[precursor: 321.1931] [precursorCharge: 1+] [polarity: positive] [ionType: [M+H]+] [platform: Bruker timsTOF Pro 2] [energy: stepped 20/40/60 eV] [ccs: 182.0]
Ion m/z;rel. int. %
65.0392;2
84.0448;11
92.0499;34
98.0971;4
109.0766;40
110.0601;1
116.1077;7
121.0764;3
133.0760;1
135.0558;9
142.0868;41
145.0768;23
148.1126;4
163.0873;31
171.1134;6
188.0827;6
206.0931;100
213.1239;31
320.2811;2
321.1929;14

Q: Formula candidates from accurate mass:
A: C15H29ClN2O3 (-2.6 ppm), C16H24N4O3 (+3.1 ppm), C10H25N8O2P (+6.3 ppm), C13H28N4O3S (-7.5 ppm), C9H21FN10O2 (+7.9 ppm); 19 CHNOPSFCl formulas within 10 ppm
Q: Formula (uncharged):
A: C16H24N4O3
Q: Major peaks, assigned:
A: 206.0931 C10H12N3O2+; 163.0873 C9H11N2O+; 142.0868 C7H12NO2+; 109.0766 C6H9N2+; 92.0499 C6H6N+
Q: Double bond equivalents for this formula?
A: 7
Q: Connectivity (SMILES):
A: Cc1ccc(NC(=O)CCNC(=O)N2CC(C)OC(C)C2)nc1
